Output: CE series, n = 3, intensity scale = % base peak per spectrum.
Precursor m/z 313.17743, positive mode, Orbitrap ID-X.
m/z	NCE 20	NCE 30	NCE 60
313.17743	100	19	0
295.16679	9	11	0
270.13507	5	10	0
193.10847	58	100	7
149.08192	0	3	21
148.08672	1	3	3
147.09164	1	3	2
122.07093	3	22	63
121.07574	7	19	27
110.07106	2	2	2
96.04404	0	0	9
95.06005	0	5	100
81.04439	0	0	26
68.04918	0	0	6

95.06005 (C5H7N2+) becomes the base peak at high energy, while 313.17743 (C16H21N6O+) holds that role at low energy.
ADDUCT: [M+H]+
FRAGMENTS: 295.16679 C16H19N6+; 193.10847 C9H13N4O+; 149.08192 C7H9N4+; 122.07093 C6H8N3+; 121.07574 C7H9N2+; 95.06005 C5H7N2+; 81.04439 C4H5N2+
FORMULA: C16H20N6O
SMILES: CNc1nc(C)cc(C(=O)N2CCN(c3ccccn3)CC2)n1
